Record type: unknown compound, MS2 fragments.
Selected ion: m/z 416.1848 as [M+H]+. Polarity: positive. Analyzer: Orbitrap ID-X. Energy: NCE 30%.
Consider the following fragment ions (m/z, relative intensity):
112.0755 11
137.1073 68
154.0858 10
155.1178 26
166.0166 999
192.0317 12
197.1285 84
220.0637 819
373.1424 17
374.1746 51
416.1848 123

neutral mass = 415.1775
formula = C21H26ClN5O2
groups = amide, tertiary amine, nitrile, pyridine, piperidine, piperazine, aryl chloride
smiles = CC(=O)N1CCN(CC#CCOC2CCN(c3ncc(C#N)cc3Cl)CC2)CC1
